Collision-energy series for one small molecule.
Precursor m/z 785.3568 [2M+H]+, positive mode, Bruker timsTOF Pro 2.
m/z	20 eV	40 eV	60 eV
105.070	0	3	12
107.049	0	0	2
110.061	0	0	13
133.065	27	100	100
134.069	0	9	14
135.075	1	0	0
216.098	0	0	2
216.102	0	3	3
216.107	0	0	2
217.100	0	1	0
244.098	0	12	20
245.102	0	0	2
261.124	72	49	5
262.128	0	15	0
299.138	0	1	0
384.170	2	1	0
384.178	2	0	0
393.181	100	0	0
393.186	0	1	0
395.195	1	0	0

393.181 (C23H25N2O4+) dominates at low energy and 133.065 (C9H9O+) at high energy.
- Major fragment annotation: 393.181 C23H25N2O4+, 261.124 C14H17N2O3+, 244.098 C14H14NO3+, 133.065 C9H9O+, 110.061 C6H8NO+, 105.070 C8H9+
- What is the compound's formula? C23H24N2O4
- Report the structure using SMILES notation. Cc1noc(C)c1COc1ccc(CC(=O)NC2CCOc3ccccc32)cc1
